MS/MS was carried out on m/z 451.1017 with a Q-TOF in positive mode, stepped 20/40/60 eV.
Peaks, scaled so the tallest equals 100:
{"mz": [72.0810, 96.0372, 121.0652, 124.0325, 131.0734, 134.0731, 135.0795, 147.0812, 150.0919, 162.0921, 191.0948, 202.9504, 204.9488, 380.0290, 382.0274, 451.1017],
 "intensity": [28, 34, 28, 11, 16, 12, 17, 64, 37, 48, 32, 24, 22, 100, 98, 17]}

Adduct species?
[M+H]+
Formula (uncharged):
C21H24BrFN2O3
SMILES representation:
COc1ccc(C(CNC(=O)COc2ccc(F)cc2Br)N2CCCC2)cc1
